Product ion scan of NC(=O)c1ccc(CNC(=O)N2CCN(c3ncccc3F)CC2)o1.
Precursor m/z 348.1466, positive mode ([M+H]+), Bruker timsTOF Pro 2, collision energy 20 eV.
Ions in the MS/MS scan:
strong (>30%): 182.1096 [C9H13FN3+]
medium (5-30%): 124.0398 [C6H6NO2+] 139.0670 [C7H8FN2+] 208.0885 [C10H11FN3O+] 348.1476 [C16H19FN5O3+]
CCS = 169.8
